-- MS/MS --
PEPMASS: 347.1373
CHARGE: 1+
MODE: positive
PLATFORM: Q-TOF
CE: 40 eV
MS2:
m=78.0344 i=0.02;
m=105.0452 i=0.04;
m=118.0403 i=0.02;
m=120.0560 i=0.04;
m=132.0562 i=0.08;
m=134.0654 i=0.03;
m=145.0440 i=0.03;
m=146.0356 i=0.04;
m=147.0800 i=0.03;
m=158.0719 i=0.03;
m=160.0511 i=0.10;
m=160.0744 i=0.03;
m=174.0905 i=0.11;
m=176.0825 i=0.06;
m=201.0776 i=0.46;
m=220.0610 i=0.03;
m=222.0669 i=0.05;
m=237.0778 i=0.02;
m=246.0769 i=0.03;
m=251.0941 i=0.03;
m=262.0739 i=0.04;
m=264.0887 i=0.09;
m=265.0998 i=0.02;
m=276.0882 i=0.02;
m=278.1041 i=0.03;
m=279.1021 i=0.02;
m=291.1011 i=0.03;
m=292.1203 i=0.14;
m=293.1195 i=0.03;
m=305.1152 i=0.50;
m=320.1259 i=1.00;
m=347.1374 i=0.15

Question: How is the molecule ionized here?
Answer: [M+H]+
Question: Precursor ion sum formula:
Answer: C17H15N8O+
Question: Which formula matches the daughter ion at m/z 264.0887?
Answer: C14H10N5O+
Question: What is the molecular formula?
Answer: C17H14N8O
Question: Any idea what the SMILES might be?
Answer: Cn1cnnc1-c1cccc(NC(=O)c2ccnc(-n3cncn3)c2)c1
